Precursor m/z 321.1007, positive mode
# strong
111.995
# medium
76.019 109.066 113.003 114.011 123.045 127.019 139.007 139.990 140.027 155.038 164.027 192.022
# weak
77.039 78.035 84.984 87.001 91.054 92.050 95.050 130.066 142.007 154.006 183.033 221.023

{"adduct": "[M+H]+", "candidate_formulas": "C16H17ClN2O3 (+2.0 ppm), C12H21ClF3O2P (+4.5 ppm), C17H20O2S2 (+9.2 ppm); 75 CHNOPSFCl formulas within 10 ppm", "formula": "C16H17ClN2O3", "groups": "amide, pyridine, morpholine, furan, aryl chloride", "smiles": "CCc1ccc(C2COCCN2C(=O)c2cncc(Cl)c2)o1", "instrument": "Bruker timsTOF Pro 2", "collision_energy": "60 eV", "ccs": "175.8"}
